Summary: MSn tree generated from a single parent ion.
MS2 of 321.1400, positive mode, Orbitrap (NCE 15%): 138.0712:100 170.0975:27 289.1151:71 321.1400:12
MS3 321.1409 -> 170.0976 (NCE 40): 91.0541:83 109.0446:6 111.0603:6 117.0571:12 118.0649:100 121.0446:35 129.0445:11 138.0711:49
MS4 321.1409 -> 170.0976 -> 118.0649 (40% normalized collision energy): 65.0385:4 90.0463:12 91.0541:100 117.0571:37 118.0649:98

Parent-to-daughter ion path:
C17H19F2N2O2+ -(C8H6FNO)-> C9H13FNO+ -(CH5FO)-> C8H8N+
{"adduct": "[M+H]+", "formula": "C17H18F2N2O2", "smiles": "COC(CNC(=O)NCc1ccc(F)cc1)c1cccc(F)c1"}
